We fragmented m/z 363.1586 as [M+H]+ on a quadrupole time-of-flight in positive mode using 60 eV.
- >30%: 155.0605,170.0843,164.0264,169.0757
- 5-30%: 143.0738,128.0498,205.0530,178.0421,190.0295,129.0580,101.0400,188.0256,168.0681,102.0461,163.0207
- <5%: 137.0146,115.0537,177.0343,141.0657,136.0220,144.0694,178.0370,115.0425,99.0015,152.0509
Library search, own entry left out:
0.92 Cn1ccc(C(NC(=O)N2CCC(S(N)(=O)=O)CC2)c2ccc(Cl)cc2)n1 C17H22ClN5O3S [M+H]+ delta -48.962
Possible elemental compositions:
C18H23ClN4O2 (+1.0 ppm), C10H27ClN6O4S (+2.8 ppm), C16H22N6O2S (-3.2 ppm), C19H26N2OS2 (+7.4 ppm); 85 CHNOPSFCl formulas within 10 ppm
Assigned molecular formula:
C18H23ClN4O2
Write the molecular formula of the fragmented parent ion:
C18H24ClN4O2+
Candidate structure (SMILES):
Cn1ccc(C(NC(=O)NC2CCCCC2O)c2ccc(Cl)cc2)n1
